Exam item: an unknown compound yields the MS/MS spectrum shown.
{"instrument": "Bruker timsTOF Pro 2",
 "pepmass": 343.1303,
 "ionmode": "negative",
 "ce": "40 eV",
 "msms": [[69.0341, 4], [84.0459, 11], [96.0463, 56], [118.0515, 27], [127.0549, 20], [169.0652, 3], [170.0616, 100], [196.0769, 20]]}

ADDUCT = [M-H]-
FRAGMENTS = 196.0769 C13H10NO-, 170.0616 C11H8NO-, 127.0549 C10H7-, 118.0515 C4H8NO3-, 96.0463 C5H6NO-
FORMULA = C18H20N2O5
RDBE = 10
GROUPS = carboxylic acid, amide, methoxy, benzene ring
SMILES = COCC(NC(=O)CCNC(=O)c1ccc2ccccc2c1)C(=O)O
NAME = 3-methoxy-2-{3-[(naphthalen-2-yl)formamido]propanamido}propanoic acid
